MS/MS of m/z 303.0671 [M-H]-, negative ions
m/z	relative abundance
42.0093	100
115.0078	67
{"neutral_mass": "304.0742", "formula": "C12H12N6O2S", "fragments": "115.0078 C2H3N4S-", "smiles": "Cn1nnnc1SCCn1c(=O)[nH]c2ccccc2c1=O", "instrument": "Orbitrap ID-X", "collision_energy": "NCE 60"}
